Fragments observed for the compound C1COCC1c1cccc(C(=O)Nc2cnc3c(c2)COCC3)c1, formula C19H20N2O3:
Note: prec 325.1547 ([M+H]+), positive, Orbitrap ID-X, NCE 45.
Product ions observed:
peaks:
  91.054: 15.5  # C7H7+
  119.049: 14.1  # C8H7O+
  119.085: 7.5  # C9H11+
  122.060: 11.5  # C7H8NO+
  129.070: 11.4  # C10H9+
  131.085: 36.1  # C10H11+
  145.065: 28.3  # C10H9O+
  147.080: 4.7  # C10H11O+
  152.070: 51.4
  157.065: 38.7  # C11H9O+
  175.075: 100.0  # C11H11O2+
  177.066: 22.0  # C9H9N2O2+
  265.134: 5.8  # C17H17N2O+
  295.145: 37.0  # C18H19N2O2+
  307.145: 6.1  # C19H19N2O2+
  325.155: 65.1  # C19H21N2O3+
